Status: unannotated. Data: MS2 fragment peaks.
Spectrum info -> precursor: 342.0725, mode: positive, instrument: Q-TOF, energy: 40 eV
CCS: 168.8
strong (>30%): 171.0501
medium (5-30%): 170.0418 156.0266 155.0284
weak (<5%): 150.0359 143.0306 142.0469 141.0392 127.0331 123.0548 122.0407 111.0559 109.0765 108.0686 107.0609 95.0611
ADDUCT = [M+H]+
NEUTRAL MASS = 341.0646
PRECURSOR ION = C14H14F2N3O3S+
FORMULA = C14H13F2N3O3S
RDBE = 9
GROUPS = aniline nitrogen; sulfonamide; benzene ring; imidazole; aryl fluoride
SMILES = S(=O)(=O)(c1cnc2n1CCC2)N1CCOc2c1ccc(F)c2F
NAME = 7,8-difluoro-4-{5H,6H,7H-pyrrolo[1,2-a]imidazole-3-sulfonyl}-3,4-dihydro-2H-1,4-benzoxazine
